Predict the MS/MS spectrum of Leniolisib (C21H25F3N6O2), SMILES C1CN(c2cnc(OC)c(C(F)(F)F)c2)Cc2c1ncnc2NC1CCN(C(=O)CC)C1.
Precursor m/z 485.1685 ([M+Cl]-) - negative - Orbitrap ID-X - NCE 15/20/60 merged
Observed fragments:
Ion m/z | 68.9953 | 72.0450 | 112.9851 | 158.0718 | 160.0875 | 172.0875 | 176.0196 | 179.0823 | 189.1139 | 245.1398 | 449.1903 | 485.1673
Relative intensity | 5 | 9 | 7 | 2 | 15 | 4 | 5 | 2 | 17 | 16 | 100 | 34
ion | CF3- | C3H6NO- | - | C9H8N3- | C9H10N3- | C10H10N3- | - | - | C10H13N4- | C13H17N4O- | C21H24F3N6O2- | -
